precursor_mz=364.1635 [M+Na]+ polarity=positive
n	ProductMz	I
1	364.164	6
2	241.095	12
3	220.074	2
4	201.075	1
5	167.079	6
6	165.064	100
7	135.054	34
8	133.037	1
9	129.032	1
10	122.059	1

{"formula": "C19H23N3O3", "precursor_ion": "C19H23N3NaO3+", "fragments": "241.095 C12H14N2NaO2+, 167.079 C6H12N2NaO2+, 165.064 C6H10N2NaO2+, 135.054 C5H8N2NaO+", "smiles": "COC1CC(C(N)=O)N(Cc2ccccc2OCc2ccccn2)C1", "instrument": "Bruker timsTOF Pro 2", "collision_energy": "40 eV", "ccs": "176.3"}
